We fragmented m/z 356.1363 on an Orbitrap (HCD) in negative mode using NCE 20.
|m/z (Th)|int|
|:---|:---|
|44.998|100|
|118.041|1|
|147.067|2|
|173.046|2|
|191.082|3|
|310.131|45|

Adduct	[M+HCOO]-
Formula	C16H17N5O2
Fragments	310.131 C16H16N5O2-
Neutral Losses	CH2O2 (formic acid from the adduct) to 310.131
Smiles	COc1ccc(CNC(=O)NCc2nnc3ccccn23)cc1
